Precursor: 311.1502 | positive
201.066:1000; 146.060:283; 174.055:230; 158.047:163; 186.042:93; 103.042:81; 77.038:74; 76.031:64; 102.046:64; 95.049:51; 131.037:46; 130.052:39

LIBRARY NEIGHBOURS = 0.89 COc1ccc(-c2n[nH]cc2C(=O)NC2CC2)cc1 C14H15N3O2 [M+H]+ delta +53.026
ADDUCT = [M+H]+
CANDIDATE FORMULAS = C17H18N4O2 (-0.2 ppm), C8H20FN8O2P (-0.5 ppm), C10H15FN10O (+4.8 ppm); 18 CHNOPSFCl formulas within 5 ppm
FORMULA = C17H18N4O2
DIAGNOSTIC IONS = 77.038 = phenyl
SMILES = COc1ccc(-c2[nH]ncc2C(=O)NCCn2cccc2)cc1
NAME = 3-(4-methoxyphenyl)-N-[2-(1H-pyrrol-1-yl)ethyl]-1H-pyrazole-4-carboxamide
INSTRUMENT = Orbitrap ID-X, MSn scans merged into one pseudo-MS2
COLLISION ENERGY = NCE 15/20/40/60 merged
